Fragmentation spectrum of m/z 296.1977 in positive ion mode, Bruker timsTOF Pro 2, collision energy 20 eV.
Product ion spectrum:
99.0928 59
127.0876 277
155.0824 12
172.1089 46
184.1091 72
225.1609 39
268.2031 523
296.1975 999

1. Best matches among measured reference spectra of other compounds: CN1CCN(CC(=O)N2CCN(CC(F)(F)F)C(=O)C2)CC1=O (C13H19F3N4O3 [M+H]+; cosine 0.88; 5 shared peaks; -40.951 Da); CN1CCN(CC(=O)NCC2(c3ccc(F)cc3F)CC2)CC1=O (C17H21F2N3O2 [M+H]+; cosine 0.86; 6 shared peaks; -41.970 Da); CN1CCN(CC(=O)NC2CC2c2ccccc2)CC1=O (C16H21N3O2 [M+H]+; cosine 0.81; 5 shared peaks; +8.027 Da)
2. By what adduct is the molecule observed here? [M+H]+
3. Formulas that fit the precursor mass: C15H25N3O3 (+2.8 ppm), C14H30ClNO3 (-3.4 ppm), C13H27F2N3S (+3.6 ppm), C10H26ClN7O (+5.7 ppm), C9H26N7O2P (+6.3 ppm); 14 CHNOPSFCl formulas within 10 ppm
4. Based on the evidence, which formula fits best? C15H25N3O3
5. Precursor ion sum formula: C15H26N3O3+
6. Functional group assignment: amide, lactam, tertiary amine, piperazine
7. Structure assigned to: rac-N-{[(3aR,6aR)-hexahydro-2H-cyclopenta[b]furan-3a-yl]methyl}-2-(4-methyl-3-oxopiperazin-1-yl)acetamide
8. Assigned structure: CN1CCN(CC(=O)NCC23CCCC2OCC3)CC1=O
